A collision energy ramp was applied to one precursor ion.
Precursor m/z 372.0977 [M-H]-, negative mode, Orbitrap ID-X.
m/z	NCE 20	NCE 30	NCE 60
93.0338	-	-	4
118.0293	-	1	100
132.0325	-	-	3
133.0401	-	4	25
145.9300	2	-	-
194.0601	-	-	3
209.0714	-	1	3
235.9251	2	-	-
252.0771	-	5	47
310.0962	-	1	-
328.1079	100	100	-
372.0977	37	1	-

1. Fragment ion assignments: 328.1079 C20H14N3O2-, 252.0771 C14H10N3O2-
2. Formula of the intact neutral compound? C21H15N3O4
3. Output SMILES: O=C(O)c1ccc(-n2nc(-c3ccccc3O)nc2-c2ccccc2O)cc1
4. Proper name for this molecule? Deferasirox
